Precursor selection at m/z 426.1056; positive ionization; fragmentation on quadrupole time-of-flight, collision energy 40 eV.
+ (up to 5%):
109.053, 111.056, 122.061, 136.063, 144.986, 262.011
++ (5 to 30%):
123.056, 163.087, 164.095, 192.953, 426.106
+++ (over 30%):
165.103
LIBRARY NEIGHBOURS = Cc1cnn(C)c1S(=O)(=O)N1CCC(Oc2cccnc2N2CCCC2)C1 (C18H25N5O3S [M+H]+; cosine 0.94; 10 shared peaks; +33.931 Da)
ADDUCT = [M+H]+
NEUTRAL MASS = 425.0976
CANDIDATE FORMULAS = C14H24ClF3NO6P (+0.3 ppm), C19H21ClFN3O3S (+1.7 ppm), C14H30Cl2NO5PS (+5.6 ppm), C19H20FNO7S (+9.1 ppm); 232 CHNOPSFCl formulas within 10 ppm
FORMULA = C19H21ClFN3O3S
FRAGMENTS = 262.011 C10H10ClFNO2S+, 192.953 C6H3ClFO2S+, 165.103 C9H13N2O+
GROUPS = sulfonamide, benzene ring, pyridine, pyrrolidine, aryl fluoride, aryl chloride
SMILES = n1cccc(OC2CCN(S(=O)(=O)c3ccc(Cl)cc3F)C2)c1N1CCCC1
